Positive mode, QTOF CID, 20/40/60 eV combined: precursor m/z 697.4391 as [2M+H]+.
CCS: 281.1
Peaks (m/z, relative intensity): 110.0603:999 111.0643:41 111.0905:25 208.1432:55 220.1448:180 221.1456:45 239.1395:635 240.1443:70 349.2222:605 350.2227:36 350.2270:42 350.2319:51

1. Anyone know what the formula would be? C18H28N4O3
2. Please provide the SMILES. Cc1nn(C)c(C)c1C1C(CNC(=O)COCC2CC2)CC(=O)N1C
